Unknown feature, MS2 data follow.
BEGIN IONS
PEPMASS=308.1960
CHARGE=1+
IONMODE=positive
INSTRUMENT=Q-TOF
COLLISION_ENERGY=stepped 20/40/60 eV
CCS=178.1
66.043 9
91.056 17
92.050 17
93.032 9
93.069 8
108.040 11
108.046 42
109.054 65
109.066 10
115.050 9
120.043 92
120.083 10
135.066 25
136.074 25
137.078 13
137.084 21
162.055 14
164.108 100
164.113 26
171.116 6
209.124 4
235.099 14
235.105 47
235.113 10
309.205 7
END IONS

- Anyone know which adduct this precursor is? [M+H]+
- Parent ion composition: C16H26N3O3+
- Assign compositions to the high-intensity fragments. 164.108 C10H14NO+; 109.054 C6H7NO+; 108.046 C6H6NO+
- Composition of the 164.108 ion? C10H14NO+
- Identify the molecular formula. C16H25N3O3
- 2D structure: CCOc1ccccc1NC(C)C(=O)NC(=O)NC(C)(C)C
- Name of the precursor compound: 3-tert-butyl-1-{2-[(2-ethoxyphenyl)amino]propanoyl}urea
